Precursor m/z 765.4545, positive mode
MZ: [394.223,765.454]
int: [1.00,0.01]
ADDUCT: [2M+Na]+
FORMULA: C20H29N5O2
INSTRUMENT: Bruker timsTOF Pro 2
COLLISION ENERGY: 20/40/60 eV combined
CCS: 272.2
